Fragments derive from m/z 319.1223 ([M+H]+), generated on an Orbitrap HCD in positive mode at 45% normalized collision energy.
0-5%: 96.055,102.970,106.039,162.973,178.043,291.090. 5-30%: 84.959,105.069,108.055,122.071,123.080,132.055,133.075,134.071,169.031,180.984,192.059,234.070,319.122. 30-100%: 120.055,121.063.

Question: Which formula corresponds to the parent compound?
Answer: C15H18N4O2S
Question: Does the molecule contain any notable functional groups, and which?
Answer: aniline nitrogen; sulfonamide; benzene ring; pyrimidine
Question: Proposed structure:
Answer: Cc1ccc(C)c(S(=O)(=O)N2CC(Nc3ncccn3)C2)c1
